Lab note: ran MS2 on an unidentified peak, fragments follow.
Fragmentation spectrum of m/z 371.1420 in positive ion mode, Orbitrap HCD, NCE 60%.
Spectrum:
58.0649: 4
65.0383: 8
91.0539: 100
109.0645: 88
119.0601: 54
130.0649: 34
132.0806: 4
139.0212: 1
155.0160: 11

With [M+H]+ as the ion type, we get M = 371.1420 - 1.0073 = 370.1347.
Of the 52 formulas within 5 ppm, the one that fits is C20H22N2O3S (-1.1 ppm, RDBE 11).
What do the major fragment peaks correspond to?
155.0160 C7H7O2S+, loss of C13H16N2O
132.0806 C9H10N+, loss of C11H13NO3S
130.0649 C9H8N+, loss of C11H15NO3S
119.0601 C7H7N2+, loss of C13H16O3S
91.0539 C7H7+, loss of C13H16N2O3S; benzyl/tropylium
Solution: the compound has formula C20H22N2O3S and SMILES Cc1ccc(S(=O)(=O)N2Cc3ccccc3CC2C(=O)N2CCC2)cc1.
